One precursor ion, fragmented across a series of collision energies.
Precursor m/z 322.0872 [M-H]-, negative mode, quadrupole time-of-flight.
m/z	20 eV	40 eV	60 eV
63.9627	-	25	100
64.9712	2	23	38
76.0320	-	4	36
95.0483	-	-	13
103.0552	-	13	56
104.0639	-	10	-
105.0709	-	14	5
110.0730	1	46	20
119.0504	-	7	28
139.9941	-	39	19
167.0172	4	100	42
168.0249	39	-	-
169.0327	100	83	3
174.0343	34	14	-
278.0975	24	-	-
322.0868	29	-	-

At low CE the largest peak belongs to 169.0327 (C8H9O2S-); by high CE, 63.9627 (O2S-) is largest.
Q: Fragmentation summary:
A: 278.0975 C13H16N3O2S-; 174.0343 C5H8N3O2S-; 169.0327 C8H9O2S-; 167.0172 C8H7O2S-; 139.9941 C4H2N3OS-; 119.0504 C8H7O-; 110.0730 C5H8N3-; 105.0709 C8H9-
Q: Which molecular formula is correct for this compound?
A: C14H17N3O4S
Q: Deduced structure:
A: CCc1ccc(S(=O)(=O)N(C)c2cnn(C)c2)cc1C(=O)O
